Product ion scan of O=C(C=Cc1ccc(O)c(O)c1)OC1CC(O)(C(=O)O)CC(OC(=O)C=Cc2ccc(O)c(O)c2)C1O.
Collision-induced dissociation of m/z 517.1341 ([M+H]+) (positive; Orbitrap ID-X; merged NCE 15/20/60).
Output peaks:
major [>30%]	163.039 [C9H7O3+]
moderate [5-30%]	135.044 [C8H7O2+]; 145.028 [C9H5O2+]; 499.123 [C25H23O11+]; 117.033 [C8H5O+]; 319.081 [C16H15O7+]; 89.038 [C7H5+]
minor [<5%]	107.049 [C7H7O+]
